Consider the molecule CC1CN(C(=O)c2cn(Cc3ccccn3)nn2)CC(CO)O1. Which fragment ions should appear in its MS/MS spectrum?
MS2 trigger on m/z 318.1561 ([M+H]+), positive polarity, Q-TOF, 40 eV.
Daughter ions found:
65.0388 ... 3 | 92.0500 ... 100 | 110.0716 ... 3 | 112.0760 ... 2 |
131.0613 ... 10 | 133.0762 ... 5 | 159.0560 ... 24 | 178.1342 ... 16
CCS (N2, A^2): 174.3
